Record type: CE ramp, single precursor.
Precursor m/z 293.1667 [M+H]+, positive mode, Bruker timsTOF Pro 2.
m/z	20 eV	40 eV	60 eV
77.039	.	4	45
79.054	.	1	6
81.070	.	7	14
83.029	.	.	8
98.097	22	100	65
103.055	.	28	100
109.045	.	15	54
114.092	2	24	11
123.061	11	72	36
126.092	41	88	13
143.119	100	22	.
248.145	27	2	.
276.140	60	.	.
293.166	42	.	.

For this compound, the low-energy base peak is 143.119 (C7H15N2O+) and the high-energy base peak is 103.055 (C8H7+).
Fragments: 276.140 C16H19FNO2+; 248.145 C15H19FNO+; 143.119 C7H15N2O+; 126.092 C7H12NO+; 123.061 C8H8F+; 114.092 C6H12NO+; 109.045 C7H6F+; 103.055 C8H7+
Formula: C16H21FN2O2
Smiles: CC1CCC(C(N)=O)CN1C(=O)CCc1ccccc1F
Name: 1-[3-(2-fluorophenyl)propanoyl]-6-methylpiperidine-3-carboxamide
